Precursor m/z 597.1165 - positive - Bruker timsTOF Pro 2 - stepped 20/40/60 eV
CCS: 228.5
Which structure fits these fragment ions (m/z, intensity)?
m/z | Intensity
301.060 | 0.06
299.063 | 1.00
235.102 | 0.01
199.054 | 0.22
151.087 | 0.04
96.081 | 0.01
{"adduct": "[2M+H]+", "formula": "C11H14N4O2S2", "fragments": "299.063 C11H15N4O2S2+", "groups": "sulfonamide; imidazole; thiazole", "smiles": "c1csc(NS(=O)(=O)c2cn3c(n2)CCCC3C)n1"}
